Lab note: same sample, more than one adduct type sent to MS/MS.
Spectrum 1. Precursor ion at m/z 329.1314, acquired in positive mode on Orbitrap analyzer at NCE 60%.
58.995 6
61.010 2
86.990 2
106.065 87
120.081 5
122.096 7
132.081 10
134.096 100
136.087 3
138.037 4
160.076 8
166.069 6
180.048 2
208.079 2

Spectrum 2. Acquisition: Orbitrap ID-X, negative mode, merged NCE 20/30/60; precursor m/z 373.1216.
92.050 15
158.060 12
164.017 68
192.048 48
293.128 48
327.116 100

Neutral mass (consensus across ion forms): 328.1241 from 329.1314 as [M+H]+; 328.1234 from 373.1216 as [M+HCOO]-
Formula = C18H20N2O2S
Fragments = from the [M+HCOO]- precursor, 327.116 C18H19N2O2S-, 192.048 C10H10NOS-, 164.017 C8H6NOS-, 92.050 C6H6N-
Smiles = Cc1ccc(NC(=O)CSCC(=O)Nc2ccccc2)c(C)c1
